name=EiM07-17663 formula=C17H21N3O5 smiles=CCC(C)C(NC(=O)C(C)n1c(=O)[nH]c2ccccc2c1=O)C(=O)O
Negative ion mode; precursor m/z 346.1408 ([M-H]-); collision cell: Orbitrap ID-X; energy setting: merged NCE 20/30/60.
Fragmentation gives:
41.998(7)
130.086(100)
144.044(21)
161.034(5)
171.055(39)
214.061(19)
215.045(41)
346.141(5)
